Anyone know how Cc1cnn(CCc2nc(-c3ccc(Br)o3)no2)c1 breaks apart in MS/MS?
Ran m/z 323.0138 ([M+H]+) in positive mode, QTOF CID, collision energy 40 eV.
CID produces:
masses = np.array([81.0210,82.0060,83.0610,95.0612,105.0458,106.0525,109.0162,133.0401,134.0478,137.0718,158.9550,162.0429])
heights = np.array([22,28,999,29,27,32,384,40,46,31,31,240])
ann = ["","","C4H7N2+","C5H7N2+","C6H5N2+","C6H6N2+","","C7H5N2O+","C7H6N2O+","C7H9N2O+","","C8H6N2O2+"]
